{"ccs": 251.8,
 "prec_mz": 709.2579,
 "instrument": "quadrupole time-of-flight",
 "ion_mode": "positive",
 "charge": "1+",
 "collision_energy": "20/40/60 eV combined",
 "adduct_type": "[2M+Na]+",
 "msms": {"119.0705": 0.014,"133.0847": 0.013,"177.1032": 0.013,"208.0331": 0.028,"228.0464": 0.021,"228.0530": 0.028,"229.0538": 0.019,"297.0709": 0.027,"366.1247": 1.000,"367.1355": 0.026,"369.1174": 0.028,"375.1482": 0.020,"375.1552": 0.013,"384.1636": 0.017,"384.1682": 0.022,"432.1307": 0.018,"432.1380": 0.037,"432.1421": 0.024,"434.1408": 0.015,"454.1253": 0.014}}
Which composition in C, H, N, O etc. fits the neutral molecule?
C18H21N3O2S
Report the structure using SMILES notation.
C=CCSCC(=O)N1CCN(C(=O)c2cc3ccccc3[nH]2)CC1
